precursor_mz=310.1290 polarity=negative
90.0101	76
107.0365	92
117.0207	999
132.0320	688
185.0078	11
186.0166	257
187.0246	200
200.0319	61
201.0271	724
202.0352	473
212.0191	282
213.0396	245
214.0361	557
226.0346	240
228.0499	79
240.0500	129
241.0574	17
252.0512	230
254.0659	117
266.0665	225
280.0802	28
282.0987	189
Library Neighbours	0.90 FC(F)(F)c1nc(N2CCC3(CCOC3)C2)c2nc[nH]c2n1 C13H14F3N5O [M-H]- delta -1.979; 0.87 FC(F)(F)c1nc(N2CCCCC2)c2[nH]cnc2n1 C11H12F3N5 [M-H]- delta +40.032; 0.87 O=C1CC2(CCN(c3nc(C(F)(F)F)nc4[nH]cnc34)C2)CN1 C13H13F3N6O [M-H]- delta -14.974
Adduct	[M-H]-
Formula	C14H16F3N5
Fragments	214.0361 C7H3F3N5-; 212.0191 C7HF3N5-; 202.0352 C6H3F3N5-; 132.0320 C5H2N5-; 117.0207 C5HN4-
Smiles	FC(F)(F)c1nc(N2CCCC2C2CCC2)c2nc[nH]c2n1
Name	6-(2-cyclobutylpyrrolidin-1-yl)-2-(trifluoromethyl)-9H-purine
Instrument	Bruker timsTOF Pro 2
Collision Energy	60 eV
Ccs	167.8
